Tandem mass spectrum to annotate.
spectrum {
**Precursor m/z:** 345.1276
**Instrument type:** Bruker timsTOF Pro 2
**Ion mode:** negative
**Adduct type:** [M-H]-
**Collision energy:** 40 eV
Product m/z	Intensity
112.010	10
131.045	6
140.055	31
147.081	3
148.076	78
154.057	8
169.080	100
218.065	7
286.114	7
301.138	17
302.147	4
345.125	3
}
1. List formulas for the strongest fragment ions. 169.080 C8H13N2S-, 148.076 C9H10NO-, 140.055 C7H10NS-
2. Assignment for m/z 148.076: C9H10NO-
3. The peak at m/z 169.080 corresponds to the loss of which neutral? C10H8O3
4. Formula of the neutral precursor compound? C18H22N2O3S
5. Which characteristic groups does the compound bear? carboxylic acid, amide, benzene ring, thiazole
6. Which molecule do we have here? 4-(2-{[(2-tert-butyl-1,3-thiazol-4-yl)methyl]carbamoyl}ethyl)benzoic acid
7. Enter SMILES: CC(C)(C)c1nc(CNC(=O)CCc2ccc(C(=O)O)cc2)cs1
